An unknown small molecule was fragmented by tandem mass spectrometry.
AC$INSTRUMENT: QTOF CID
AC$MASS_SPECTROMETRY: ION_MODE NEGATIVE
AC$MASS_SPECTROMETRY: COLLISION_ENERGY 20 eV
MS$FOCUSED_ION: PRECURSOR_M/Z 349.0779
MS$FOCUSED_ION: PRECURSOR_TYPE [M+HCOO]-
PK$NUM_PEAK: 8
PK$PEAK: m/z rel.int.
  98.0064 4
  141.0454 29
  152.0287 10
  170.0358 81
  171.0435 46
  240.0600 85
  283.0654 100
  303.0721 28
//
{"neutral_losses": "CH2O2 (formic acid from the adduct) to 303.0721", "formula": "C14H13FN4OS", "smiles": "Cc1csc(CNC(=O)NCc2ccc(C#N)cc2F)n1"}
